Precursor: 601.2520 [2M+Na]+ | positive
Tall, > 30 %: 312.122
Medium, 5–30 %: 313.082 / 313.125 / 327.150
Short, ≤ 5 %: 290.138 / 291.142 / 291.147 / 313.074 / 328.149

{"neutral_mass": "289.1314", "formula": "C16H19NO4", "instrument": "Bruker timsTOF Pro 2", "collision_energy": "stepped 20/40/60 eV", "ccs": "229.6"}
